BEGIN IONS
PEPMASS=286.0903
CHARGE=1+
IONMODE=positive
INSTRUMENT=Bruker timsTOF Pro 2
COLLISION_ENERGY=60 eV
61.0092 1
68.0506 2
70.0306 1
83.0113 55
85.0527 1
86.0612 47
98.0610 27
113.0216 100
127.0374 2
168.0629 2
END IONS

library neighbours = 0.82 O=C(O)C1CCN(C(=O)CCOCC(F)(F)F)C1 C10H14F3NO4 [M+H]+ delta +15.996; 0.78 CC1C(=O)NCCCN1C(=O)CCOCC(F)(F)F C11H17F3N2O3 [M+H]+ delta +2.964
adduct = [M+H]+
neutral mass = 285.0824
formula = C10H14F3NO5
rdbe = 3
smiles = O=C(O)CC1COCCN1C(=O)COCC(F)(F)F
name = 2-{4-[2-(2,2,2-trifluoroethoxy)acetyl]morpholin-3-yl}acetic acid
